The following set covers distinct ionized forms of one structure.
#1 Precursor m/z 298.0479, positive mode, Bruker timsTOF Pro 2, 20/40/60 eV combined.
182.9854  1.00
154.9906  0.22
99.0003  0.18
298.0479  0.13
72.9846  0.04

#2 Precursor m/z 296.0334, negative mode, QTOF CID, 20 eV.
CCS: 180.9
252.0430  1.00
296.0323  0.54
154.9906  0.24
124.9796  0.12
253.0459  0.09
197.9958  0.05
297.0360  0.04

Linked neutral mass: 297.0406 from 298.0479 as [M+H]+, 297.0407 from 296.0334 as [M-H]-
formula	C13H12ClNO5
fragments	from the [M-H]- precursor, 252.0430 C12H11ClNO3-; 197.9958 C8H5ClNO3-; 154.9906 C7H4ClO2-; 124.9796 C6H2ClO-
name	1-(7-chloro-1,3-dioxaindane-5-carbonyl)pyrrolidine-3-carboxylic acid
smiles	O=C(O)C1CCN(C(=O)c2cc(Cl)c3c(c2)OCO3)C1
